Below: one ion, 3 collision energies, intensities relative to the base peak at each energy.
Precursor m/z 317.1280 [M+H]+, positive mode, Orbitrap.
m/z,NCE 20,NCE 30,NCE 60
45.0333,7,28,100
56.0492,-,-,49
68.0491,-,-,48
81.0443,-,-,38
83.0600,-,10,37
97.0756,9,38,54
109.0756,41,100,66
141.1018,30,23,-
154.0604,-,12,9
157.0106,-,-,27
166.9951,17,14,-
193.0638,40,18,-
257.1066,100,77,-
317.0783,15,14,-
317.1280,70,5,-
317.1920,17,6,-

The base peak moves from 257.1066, C10H17N4O2S+, at the lowest energy to 45.0333, C2H5O+, at the highest.
Annotated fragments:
257.1066 C10H17N4O2S+, 193.0638 C6H13N2O3S+, 141.1018 C7H13N2O+, 109.0756 C6H9N2+, 97.0756 C5H9N2+, 83.0600 C4H7N2+, 81.0443 C4H5N2+, 68.0491 C4H6N+
Identify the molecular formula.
C12H20N4O4S
SMILES:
COCC(=O)N1CCN(S(=O)(=O)c2c(C)cnn2C)CC1
